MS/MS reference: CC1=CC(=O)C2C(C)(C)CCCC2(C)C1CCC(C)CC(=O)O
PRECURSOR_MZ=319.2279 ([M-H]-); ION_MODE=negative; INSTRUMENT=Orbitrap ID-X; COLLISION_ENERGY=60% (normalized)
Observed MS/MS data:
strong (>30%): 189.1284 [C13H17O-]
medium (5-30%): 205.1595 [C14H21O-] 259.2058 [C18H27O-] 275.2371 [C19H31O-]
weak (<5%): 151.1131 [C10H15O-] 173.0970 [C12H13O-] 188.1207 [C13H16O-] 201.1284 [C14H17O-] 203.1074 [C13H15O2-] 203.1436 [C14H19O-] 217.1591 [C15H21O-] 243.1752 [C17H23O-]
